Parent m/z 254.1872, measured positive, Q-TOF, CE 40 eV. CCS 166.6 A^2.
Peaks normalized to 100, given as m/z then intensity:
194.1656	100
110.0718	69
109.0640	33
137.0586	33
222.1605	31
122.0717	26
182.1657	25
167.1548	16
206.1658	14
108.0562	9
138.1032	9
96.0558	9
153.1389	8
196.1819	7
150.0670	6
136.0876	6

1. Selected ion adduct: [M+H]+
2. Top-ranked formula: C13H23N3O2
3. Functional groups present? amide; methoxy; pyrazole
4. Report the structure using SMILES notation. COCC(=O)Nc1cc(CC(C)C(C)(C)C)n[nH]1
